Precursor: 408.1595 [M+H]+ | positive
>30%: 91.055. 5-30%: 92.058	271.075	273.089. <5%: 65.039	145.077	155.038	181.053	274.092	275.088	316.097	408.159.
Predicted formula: C22H22ClN5O. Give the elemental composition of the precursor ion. C22H23ClN5O+. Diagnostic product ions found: 91.055 = benzyl/tropylium. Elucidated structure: O=C(NCc1ccccc1)c1cc(N2CCN(c3ccc(Cl)cn3)CC2)ccn1. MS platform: Bruker timsTOF Pro 2. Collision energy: 40 eV. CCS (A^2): 208.0.
